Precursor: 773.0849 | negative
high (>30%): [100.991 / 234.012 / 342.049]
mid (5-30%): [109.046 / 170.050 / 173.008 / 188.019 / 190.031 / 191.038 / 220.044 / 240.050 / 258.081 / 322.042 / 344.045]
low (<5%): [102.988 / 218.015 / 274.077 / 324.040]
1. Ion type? [2M-H]-
2. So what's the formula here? C15H15ClFN3O4S
3. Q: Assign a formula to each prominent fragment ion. 188.019 C7H7FNO2S-; 173.008 C7H6FO2S-; 100.991 C3H2ClN2-
4. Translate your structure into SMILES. Cc1cc(C(=O)O)c(F)c(S(=O)(=O)N2CCC(n3cc(Cl)cn3)C2)c1
5. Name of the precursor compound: 3-{[3-(4-chloro-1H-pyrazol-1-yl)pyrrolidin-1-yl]sulfonyl}-2-fluoro-5-methylbenzoic acid
6. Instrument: Bruker timsTOF Pro 2
7. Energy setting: 60 eV
8. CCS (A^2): 261.5
